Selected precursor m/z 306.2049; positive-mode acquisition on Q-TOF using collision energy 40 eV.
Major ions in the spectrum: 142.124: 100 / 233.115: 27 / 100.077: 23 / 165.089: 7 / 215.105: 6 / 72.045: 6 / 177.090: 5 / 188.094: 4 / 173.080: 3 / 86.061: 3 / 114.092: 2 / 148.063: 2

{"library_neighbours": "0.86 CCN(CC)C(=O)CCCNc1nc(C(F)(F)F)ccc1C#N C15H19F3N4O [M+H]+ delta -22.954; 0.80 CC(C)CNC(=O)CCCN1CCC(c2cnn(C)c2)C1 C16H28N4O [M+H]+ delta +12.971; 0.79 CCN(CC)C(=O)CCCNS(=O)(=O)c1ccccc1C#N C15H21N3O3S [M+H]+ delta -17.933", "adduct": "[M+H]+", "formula": "C14H23N7O", "neutral_losses": "C4H11N (diethylamine) to 233.115", "smiles": "CCN(CC)C(=O)CCCNc1nc(N)c2cnn(C)c2n1", "name": "4-({4-amino-1-methyl-1H-pyrazolo[3,4-d]pyrimidin-6-yl}amino)-N,N-diethylbutanamide"}
